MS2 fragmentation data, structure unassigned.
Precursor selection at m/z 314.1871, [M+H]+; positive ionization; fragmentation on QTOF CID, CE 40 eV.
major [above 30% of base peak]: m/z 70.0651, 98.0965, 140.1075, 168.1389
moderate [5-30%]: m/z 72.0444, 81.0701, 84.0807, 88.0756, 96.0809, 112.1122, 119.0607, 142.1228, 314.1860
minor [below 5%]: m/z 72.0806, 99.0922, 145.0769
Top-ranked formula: C18H23N3O2. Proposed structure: CC(C(=O)N1CCOC2CCCCC21)n1cnc2ccccc21. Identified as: 2-(1H-1,3-benzodiazol-1-yl)-1-(octahydro-2H-1,4-benzoxazin-4-yl)propan-1-one.
